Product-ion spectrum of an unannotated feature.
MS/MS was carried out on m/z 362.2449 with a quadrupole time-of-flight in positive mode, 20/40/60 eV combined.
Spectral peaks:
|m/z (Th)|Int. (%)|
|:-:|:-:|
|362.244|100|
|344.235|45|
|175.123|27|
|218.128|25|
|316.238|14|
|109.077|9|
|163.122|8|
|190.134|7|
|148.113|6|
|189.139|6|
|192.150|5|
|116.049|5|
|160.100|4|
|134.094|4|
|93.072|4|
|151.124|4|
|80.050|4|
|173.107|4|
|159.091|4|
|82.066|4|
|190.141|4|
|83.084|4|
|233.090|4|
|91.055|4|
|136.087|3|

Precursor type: [M+H]+
Anyone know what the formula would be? C20H31N3O3
Substructure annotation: carboxylic acid; amide; pyrimidine
Which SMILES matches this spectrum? CC(C)CC(C)(CC(=O)O)C(=O)N1CCc2nc(C(C)(C)C)ncc2C1
